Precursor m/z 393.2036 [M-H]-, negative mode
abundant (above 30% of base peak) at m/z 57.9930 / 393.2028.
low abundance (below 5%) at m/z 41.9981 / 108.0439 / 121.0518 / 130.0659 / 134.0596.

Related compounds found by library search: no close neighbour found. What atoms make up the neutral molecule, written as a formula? C21H26N6O2. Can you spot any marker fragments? 41.9981 = cyanate. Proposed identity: Quisinostat. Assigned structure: Cn1cc(CNCC2CCN(c3ncc(C(=O)NO)cn3)CC2)c2ccccc21. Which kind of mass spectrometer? Orbitrap ID-X, MSn scans merged into one pseudo-MS2. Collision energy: merged NCE 20/40/45/60.
